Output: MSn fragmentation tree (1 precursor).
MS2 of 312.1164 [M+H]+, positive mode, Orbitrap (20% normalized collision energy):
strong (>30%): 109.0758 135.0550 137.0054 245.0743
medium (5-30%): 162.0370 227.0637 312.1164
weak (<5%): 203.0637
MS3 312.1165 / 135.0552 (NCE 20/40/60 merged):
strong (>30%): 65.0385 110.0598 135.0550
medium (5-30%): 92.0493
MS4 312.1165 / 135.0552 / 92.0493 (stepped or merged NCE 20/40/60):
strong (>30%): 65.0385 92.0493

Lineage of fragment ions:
C17H18N3OS+, minus C10H11NS gives C7H7N2O+, minus CHNO gives C6H6N+
Chemical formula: C17H17N3OS
Enter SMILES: O=C(CC(c1ccsc1)n1cccc1)NCc1ccccn1
Compound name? EiM08-39258
